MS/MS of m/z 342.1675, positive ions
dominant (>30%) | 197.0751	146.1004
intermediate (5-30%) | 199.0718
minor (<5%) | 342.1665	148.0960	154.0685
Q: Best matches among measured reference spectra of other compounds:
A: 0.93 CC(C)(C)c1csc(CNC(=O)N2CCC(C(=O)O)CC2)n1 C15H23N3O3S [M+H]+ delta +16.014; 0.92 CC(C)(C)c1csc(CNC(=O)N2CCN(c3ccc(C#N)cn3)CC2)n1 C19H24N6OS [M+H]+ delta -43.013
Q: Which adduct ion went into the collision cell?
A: [M+H]+
Q: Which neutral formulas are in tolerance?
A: C16H27N3OS2 (+2.0 ppm), C11H22F3N7S (-2.1 ppm), C11H19F4N7O (+4.4 ppm), C12H27N3O6S (-5.4 ppm), C15H26F3NO2S (-10.0 ppm); 42 CHNOPSFCl formulas within 10 ppm
Q: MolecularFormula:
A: C16H27N3OS2
Q: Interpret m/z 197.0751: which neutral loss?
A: C7H15NS
Q: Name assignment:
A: 3-[2-(4-ethyl-5-methyl-1,3-thiazol-2-yl)ethyl]-1-methyl-1-[3-(methylsulfanyl)cyclopentyl]urea
Q: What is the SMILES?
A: CCc1nc(CCNC(=O)N(C)C2CCC(SC)C2)sc1C
Q: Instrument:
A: Bruker timsTOF Pro 2
Q: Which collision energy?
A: 20 eV
Q: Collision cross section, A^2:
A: 182.9
